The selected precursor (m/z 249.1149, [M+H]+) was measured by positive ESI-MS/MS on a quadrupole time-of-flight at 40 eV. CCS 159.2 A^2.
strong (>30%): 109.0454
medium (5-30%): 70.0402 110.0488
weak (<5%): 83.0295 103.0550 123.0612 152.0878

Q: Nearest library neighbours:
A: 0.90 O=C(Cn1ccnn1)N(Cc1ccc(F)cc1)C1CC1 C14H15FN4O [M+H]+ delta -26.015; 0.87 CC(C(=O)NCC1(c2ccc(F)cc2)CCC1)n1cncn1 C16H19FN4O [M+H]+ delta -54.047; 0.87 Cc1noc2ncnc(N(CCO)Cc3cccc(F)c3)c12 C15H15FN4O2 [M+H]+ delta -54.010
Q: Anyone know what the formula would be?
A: C12H13FN4O
Q: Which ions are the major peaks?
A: 109.0454 C7H6F+; 70.0402 C2H4N3+
Q: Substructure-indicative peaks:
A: 109.0454 = fluorobenzyl
Q: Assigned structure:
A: CC(C(=O)NCc1ccccc1F)n1cncn1
